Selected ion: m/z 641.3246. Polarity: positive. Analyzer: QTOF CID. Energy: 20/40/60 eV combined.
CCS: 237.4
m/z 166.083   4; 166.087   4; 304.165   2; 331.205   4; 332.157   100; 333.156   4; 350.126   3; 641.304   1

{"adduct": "[2M+Na]+", "formula": "C15H23N3O4", "smiles": "CC1CC(C(=O)O)CN(C(=O)NC2CC(=O)N(C3CC3)C2)C1"}
